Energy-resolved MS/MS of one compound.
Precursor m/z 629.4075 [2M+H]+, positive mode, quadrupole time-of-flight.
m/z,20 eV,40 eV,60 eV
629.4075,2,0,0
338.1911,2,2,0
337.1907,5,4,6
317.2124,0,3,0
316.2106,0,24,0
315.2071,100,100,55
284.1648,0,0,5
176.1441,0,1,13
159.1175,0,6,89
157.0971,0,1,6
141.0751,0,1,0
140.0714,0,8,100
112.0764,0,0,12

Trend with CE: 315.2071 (C19H27N2O2+) dominant early, 140.0714 (C7H10NO2+) dominant late.
MS2 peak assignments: 315.2071 C19H27N2O2+; 176.1441 C12H18N+; 159.1175 C12H15+; 140.0714 C7H10NO2+; 112.0764 C6H10NO+. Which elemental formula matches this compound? C19H26N2O2. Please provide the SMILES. Cc1ccc(C2CCCN2C(=O)C2CCN(C)C(=O)C2)cc1C.
